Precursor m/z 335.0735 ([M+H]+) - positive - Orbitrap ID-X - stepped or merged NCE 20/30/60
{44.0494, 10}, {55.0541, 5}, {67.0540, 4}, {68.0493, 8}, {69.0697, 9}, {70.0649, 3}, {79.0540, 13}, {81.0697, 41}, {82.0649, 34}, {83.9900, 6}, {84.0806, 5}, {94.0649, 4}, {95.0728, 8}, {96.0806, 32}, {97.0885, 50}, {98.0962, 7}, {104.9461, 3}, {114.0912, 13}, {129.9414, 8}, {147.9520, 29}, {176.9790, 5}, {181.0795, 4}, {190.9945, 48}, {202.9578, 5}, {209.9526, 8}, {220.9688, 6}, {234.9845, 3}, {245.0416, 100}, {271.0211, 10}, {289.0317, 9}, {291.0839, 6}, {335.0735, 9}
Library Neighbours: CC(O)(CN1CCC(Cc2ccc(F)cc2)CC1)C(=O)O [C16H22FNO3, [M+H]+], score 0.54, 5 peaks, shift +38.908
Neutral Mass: 334.0657
Formula: C12H18N2O5S2
Smiles: CCOCC1CCCN(S(=O)(=O)c2csnc2C(=O)O)C1
